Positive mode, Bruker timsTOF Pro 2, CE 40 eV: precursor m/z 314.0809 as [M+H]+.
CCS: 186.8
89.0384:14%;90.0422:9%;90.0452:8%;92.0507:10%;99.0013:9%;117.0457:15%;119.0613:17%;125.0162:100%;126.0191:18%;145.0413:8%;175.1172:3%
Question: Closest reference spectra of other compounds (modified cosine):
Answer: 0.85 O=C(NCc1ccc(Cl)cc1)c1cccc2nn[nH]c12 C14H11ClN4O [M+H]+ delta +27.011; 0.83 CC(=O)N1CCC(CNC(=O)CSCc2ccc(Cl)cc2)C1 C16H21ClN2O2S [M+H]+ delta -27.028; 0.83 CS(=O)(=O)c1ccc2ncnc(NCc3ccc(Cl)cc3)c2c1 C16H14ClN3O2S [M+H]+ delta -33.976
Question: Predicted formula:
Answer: C15H12ClN5O
Question: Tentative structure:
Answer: O=C(NCc1ccc(Cl)cc1)c1cccc(-n2cnnn2)c1
